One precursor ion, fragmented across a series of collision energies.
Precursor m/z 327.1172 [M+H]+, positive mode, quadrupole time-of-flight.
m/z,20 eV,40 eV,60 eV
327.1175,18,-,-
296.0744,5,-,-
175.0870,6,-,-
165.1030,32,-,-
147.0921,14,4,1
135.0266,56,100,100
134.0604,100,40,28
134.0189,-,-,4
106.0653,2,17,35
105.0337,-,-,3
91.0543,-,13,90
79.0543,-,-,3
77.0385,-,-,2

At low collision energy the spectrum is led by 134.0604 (C8H8NO+); at high energy, 135.0266 (C8H7S+) takes over.
formula	C18H18N2O2S
smiles	c1(CC(=O)NC)ccccc1NC(=O)C1CSc2ccccc21
